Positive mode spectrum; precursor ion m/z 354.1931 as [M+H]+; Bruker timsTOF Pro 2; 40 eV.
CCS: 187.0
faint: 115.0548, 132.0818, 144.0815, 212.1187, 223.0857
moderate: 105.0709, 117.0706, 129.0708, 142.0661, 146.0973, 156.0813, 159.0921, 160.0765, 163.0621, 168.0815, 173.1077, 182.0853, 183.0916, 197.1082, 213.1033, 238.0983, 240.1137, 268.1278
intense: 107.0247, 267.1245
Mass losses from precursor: C4H9NO (morpholine) to 267.1245. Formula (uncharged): C19H23N5O2. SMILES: Cc1ccc(C(CNc2ncnc3onc(C)c23)N2CCOCC2)cc1.
